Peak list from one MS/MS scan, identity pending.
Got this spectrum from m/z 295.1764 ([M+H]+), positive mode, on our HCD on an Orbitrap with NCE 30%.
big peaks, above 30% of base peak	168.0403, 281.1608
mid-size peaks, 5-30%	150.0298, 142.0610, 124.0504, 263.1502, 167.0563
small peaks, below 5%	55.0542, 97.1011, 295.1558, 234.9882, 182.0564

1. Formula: C14H22N4O3
2. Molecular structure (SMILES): COC(=O)c1cc(NC(=O)NCC2(C(C)C)CC2)n(C)n1
